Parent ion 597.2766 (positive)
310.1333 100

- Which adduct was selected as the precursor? [2M+Na]+
- Neutral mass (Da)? 287.1434
- Elemental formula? C16H18FN3O
- How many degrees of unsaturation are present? 9
- MS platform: Bruker timsTOF Pro 2
- Energy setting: 20 eV
- CCS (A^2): 233.3
